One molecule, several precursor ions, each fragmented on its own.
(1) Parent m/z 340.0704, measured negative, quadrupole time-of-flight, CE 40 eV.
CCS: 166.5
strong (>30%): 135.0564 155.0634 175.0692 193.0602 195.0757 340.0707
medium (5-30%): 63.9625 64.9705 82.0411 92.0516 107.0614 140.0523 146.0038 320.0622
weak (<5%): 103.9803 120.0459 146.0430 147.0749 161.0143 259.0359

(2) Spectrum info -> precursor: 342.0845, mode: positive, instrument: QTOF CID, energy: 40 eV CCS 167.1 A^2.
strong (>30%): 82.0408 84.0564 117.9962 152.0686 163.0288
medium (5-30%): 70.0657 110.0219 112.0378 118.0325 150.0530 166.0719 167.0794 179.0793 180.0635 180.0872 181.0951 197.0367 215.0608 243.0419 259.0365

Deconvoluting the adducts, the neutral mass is 341.0777 from 340.0704 as [M-H]-, 341.0772 from 342.0845 as [M+H]+.
{"formula": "C10H14F3N5O3S", "fragments": "from the [M-H]- precursor, 195.0757 C7H10F3N2O-; 193.0602 C7H8F3N2O-; 175.0692 C7H9F2N2O-; 140.0523 C7H7FNO-; 63.9625 O2S-", "smiles": "Cn1nncc1S(=O)(=O)NC1CCCN(CC(F)(F)F)C1=O", "name": "1-methyl-N-[2-oxo-1-(2,2,2-trifluoroethyl)piperidin-3-yl]-1H-1,2,3-triazole-5-sulfonamide"}
